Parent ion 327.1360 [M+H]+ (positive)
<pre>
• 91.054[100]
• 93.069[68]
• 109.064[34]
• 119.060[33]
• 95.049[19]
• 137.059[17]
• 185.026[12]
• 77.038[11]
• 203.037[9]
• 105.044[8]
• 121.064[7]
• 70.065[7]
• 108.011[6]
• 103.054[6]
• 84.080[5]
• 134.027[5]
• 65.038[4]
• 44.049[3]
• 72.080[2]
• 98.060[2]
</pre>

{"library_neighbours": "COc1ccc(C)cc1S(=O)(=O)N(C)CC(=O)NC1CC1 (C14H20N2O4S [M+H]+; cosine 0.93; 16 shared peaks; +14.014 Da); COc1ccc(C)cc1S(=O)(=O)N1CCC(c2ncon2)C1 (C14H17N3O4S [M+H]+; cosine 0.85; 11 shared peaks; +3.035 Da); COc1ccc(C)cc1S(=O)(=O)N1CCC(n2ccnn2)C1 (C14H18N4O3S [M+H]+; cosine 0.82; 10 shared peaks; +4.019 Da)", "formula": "C15H22N2O4S", "precursor_ion": "C15H23N2O4S+", "fragments": "109.064 C7H9O+, 93.069 C7H9+, 91.054 C7H7+", "smiles": "COc1ccc(C)cc1S(=O)(=O)N(C)CC(=O)N1CCCC1", "name": "2-Methoxy-5,N-dimethyl-N-(2-oxo-2-pyrrolidin-1-yl-ethyl)-benzenesulfonamide", "instrument": "Orbitrap ID-X", "collision_energy": "NCE 60"}
